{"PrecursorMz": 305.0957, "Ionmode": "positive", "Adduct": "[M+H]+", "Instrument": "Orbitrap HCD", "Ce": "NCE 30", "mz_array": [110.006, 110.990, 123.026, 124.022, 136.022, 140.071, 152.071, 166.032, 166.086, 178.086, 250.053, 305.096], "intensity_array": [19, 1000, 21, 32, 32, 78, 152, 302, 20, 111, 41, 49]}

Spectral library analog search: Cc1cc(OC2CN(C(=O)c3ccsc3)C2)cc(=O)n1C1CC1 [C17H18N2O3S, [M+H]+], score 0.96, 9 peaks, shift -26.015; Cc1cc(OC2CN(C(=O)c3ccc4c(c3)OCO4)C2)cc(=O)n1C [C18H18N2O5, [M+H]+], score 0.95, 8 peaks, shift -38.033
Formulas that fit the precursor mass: C15H16N2O3S (+0.9 ppm), C11H19ClF2O5 (-1.6 ppm), C9H19Cl2FN4O2 (+5.0 ppm); 30 CHNOPSFCl formulas within 5 ppm
Molecular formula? C15H16N2O3S
Translate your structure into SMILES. O=c1cc(OC2CN(C(=O)c3cccs3)C2)cc(C)n1C
